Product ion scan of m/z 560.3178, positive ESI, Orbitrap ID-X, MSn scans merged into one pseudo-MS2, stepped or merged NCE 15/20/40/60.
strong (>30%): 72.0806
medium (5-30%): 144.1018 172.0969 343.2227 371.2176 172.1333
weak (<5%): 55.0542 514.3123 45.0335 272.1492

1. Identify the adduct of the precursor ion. [M+H]+
2. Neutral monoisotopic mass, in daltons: 559.3105
3. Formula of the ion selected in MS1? C26H46N3O10+
4. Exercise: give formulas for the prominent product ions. 371.2176 C18H31N2O6+, 343.2227 C17H31N2O5+, 172.1333 C9H18NO2+, 172.0969 C8H14NO3+, 144.1018 C7H14NO2+, 72.0806 C4H10N+, 55.0542 C4H7+
5. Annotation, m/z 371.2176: C18H31N2O6+
6. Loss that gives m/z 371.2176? C8H15NO4
7. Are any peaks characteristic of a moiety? 72.0806 = valine immonium
8. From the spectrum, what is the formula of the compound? C26H45N3O10
9. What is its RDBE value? 6
10. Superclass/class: Peptidomimetics / Depsipeptides
11. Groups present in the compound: carboxylic acid, ester, amide, alcohol
12. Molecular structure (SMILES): CC(O)C(=O)NC(C(=O)OC(C(=O)NC(C(=O)OC(C)C(=O)NC(C(=O)O)C(C)C)C(C)C)C(C)C)C(C)C
